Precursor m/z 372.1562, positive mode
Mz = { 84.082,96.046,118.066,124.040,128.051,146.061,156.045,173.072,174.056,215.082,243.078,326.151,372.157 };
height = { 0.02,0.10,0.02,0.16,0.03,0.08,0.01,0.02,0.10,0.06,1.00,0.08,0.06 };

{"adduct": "[M+H]+", "neutral_mass": "371.1481", "formula": "C19H21N3O5", "fragments": "326.151 C18H20N3O3+, 243.078 C13H11N2O3+, 174.056 C10H8NO2+, 124.040 C6H6NO2+, 96.046 C5H6NO+", "smiles": "Cc1nc(C)c(C(=O)Nc2cccc(C(=O)N3CCCCC3C(=O)O)c2)o1", "instrument": "Bruker timsTOF Pro 2", "collision_energy": "20/40/60 eV combined", "ccs": "194.4"}
